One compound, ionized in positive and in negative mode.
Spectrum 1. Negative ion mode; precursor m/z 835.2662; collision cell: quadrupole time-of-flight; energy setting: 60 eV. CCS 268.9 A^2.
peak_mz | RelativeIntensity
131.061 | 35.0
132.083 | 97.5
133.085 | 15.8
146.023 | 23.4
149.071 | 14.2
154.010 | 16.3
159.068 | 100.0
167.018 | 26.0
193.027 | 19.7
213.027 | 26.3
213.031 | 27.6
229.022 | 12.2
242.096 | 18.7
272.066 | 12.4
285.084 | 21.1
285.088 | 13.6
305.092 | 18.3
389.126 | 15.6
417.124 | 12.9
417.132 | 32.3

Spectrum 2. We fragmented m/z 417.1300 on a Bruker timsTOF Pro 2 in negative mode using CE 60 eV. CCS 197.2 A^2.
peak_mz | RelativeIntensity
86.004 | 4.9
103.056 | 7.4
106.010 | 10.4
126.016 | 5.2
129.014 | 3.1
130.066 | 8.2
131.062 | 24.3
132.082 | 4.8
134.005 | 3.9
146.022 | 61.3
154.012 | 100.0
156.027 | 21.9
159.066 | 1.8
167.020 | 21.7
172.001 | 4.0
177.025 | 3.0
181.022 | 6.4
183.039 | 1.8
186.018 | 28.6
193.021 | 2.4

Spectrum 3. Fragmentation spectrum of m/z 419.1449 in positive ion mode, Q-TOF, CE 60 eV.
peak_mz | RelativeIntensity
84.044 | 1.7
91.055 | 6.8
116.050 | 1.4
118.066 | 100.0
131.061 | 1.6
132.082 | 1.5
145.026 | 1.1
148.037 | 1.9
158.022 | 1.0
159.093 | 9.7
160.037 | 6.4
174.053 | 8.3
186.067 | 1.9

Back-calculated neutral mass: 418.1367 from 835.2662 as [2M-H]-, 418.1373 from 417.1300 as [M-H]-, 418.1376 from 419.1449 as [M+H]+.
formula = C19H17F3N6O2
fragments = from the [M-H]- precursor, 186.018 C8H3F3NO-, 181.022 C8H3F2N2O-, 156.027 C7H4F2NO-, 146.022 C6H3F3N-, 106.010 C6HFN-
smiles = Cc1ccc(-c2nnn(C(C)C(=O)NCC(=O)Nc3ccc(F)c(F)c3F)n2)cc1
